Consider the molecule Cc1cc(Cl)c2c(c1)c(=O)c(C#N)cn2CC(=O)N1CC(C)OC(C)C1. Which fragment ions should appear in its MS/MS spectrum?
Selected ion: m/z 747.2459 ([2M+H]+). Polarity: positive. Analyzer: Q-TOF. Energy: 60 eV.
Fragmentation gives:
DOMINANT, above 30% of base peak: [128.108 [C7H14NO+]]
INTERMEDIATE, 5-30%: [114.092 [C6H12NO+], 156.103 [C8H14NO2+], 374.127 [C19H21ClN3O3+]]
